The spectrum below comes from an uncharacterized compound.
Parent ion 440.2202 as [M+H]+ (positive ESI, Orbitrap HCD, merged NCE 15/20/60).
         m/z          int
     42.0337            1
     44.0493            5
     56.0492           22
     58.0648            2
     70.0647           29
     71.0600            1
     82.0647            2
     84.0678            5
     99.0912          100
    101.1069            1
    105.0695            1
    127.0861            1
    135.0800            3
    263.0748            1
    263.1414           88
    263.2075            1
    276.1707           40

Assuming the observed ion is [M+H]+, M is 440.2202 - 1.0073 = 439.2129 Da.
Mass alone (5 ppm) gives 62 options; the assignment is C22H26FN7O2, error -0.6 ppm, RDBE 13.
How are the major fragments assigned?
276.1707 C15H22N3O2+, loss of C7H5FN4
263.1414 C12H16FN6+, loss of C10H11NO2
99.0912 C5H11N2+, loss of C17H16FN5O2
84.0678 C4H8N2+, loss of C18H19FN5O2
70.0647 C4H8N+, loss of C18H19FN6O2
56.0492 C3H6N+, loss of C19H21FN6O2
44.0493 C2H6N+, loss of C20H21FN6O2
Candidate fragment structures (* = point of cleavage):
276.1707 *CN1CCN(C(=O)NCCc2ccc(OC)cc2)CC1
263.1414 *N1CCN(Cc2nnnn2-c2cccc(F)c2)CC1
99.0912 *CN1CCN(*)CC1
84.0678 *N1CCN(*)CC1
The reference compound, COc1ccc(CCNC(=O)N2CCN(Cc3nnnn3-c3cccc(F)c3)CC2)cc1, has the formula C22H26FN7O2.
